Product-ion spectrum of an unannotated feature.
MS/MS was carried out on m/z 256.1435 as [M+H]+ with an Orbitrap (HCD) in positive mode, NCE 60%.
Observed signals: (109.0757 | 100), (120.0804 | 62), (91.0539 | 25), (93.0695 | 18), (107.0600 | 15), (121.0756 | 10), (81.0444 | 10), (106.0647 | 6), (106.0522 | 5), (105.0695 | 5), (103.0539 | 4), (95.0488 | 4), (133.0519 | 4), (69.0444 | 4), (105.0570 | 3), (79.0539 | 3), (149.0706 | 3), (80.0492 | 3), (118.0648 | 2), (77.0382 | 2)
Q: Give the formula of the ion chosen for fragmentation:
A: C15H18N3O+
Q: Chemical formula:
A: C15H17N3O
Q: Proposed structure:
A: C1CC1c1nccn1CC(=O)Nc1ccccc1C
Q: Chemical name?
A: 2-(2-cyclopropyl-1H-imidazol-1-yl)-N-(2-methylphenyl)acetamide
